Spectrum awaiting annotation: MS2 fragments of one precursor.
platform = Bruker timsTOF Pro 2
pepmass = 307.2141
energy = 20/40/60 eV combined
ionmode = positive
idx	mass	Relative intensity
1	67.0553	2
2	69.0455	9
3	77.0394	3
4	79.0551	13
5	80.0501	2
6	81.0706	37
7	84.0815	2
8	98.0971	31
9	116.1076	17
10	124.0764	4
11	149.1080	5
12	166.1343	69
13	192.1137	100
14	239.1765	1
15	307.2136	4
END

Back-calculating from [M+H]+, 307.2141 - 1.0073 yields a neutral mass of 306.2068 Da.
Mass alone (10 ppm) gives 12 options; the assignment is C16H26N4O2, error +4.1 ppm, RDBE 6.
Fragments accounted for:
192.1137 C10H14N3O+, loss of C6H13NO
166.1343 C9H16N3+, loss of C7H11NO2
149.1080 C9H13N2+, loss of C7H14N2O2
124.0764 C7H10NO+, loss of C9H17N3O
116.1076 C6H14NO+, loss of C10H13N3O
98.0971 C6H12N+, loss of C10H15N3O2
81.0706 C6H9+, loss of C10H18N4O2
79.0551 C6H7+, loss of C10H20N4O2
69.0455 C3H5N2+, loss of C13H22N2O2
Substructure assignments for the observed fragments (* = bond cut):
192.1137 *C(=O)NC1CCCCC1n1cccn1
166.1343 *NC1CCCCC1n1cccn1
149.1080 *C1CCCCC1n1cccn1
124.0764 *C(=O)NC1CCCCC1*
Best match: 3-(3-methoxycyclopentyl)-1-[2-(1H-pyrazol-1-yl)cyclohexyl]urea (C16H26N4O2), SMILES COC1CCC(NC(=O)NC2CCCCC2n2cccn2)C1
